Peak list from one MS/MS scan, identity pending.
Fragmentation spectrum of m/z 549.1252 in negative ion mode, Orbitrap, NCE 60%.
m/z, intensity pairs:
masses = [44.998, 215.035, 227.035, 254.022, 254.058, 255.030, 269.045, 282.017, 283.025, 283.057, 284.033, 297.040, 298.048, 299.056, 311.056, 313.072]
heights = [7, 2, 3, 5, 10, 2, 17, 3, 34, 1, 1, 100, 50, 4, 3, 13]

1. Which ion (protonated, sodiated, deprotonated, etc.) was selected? [M+HCOO]-
2. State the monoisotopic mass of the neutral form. 504.1268
3. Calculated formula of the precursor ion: C25H25O14-
4. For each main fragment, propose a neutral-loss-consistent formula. 298.048 C16H10O6-; 297.040 C16H9O6-; 269.045 C15H9O5-
5. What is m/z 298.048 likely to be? C16H10O6-
6. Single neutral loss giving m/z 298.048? C9H15O8
7. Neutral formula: C24H24O12
8. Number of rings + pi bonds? 13
9. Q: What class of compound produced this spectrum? Phenylpropanoids and polyketides > Flavonoids
10. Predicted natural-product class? Shikimates and Phenylpropanoids > Flavonoids
11. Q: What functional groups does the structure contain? ester; phenol; alcohol; methoxy; glycoside; benzene ring
12. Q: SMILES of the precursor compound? COC(=O)C1OC(Oc2cc3oc(-c4ccc(OC)cc4)cc(=O)c3c(O)c2OC)C(O)C(O)C1O
13. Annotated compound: Comanthosid A
14. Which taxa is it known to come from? Comanthosphace japonica
